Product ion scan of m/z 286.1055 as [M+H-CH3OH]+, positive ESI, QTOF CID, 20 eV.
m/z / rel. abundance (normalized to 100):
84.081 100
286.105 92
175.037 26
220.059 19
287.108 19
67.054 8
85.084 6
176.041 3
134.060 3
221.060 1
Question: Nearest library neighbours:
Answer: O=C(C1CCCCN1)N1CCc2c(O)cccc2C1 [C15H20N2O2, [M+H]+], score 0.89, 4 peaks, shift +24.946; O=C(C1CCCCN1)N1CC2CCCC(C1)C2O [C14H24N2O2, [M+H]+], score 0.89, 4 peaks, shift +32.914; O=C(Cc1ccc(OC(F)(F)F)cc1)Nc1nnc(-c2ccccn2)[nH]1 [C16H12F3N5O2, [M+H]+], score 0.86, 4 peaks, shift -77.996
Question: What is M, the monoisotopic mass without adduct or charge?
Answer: 317.1239
Question: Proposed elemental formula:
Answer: C15H18F3NO3
Question: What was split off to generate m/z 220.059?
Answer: C5H6
Question: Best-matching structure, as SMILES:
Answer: C1CC(COC)C1NC(=O)Cc1cccc(OC(F)(F)F)c1
